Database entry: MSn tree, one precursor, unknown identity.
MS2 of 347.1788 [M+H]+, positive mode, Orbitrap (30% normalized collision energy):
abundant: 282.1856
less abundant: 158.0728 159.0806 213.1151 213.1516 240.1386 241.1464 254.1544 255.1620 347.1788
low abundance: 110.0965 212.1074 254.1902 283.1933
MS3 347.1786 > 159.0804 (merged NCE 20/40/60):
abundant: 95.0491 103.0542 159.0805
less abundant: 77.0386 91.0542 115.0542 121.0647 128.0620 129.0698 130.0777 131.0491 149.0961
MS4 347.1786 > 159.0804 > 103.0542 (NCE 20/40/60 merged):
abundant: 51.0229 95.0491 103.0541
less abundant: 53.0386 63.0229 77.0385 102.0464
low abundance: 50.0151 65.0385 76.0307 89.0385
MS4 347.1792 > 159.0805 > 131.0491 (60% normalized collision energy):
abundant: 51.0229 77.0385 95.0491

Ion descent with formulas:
C19H27N2O2S+ -(C8H16N2OS)-> C11H11O+ -(C3H4O)-> C8H7+
C19H27N2O2S+ -(C8H16N2OS)-> C11H11O+ -(C2H4)-> C9H7O+
Formula	C19H26N2O2S
Smiles	N=S1(=O)CCCC2(CCCN2C(=O)c2cccc(C3CCC3)c2)C1
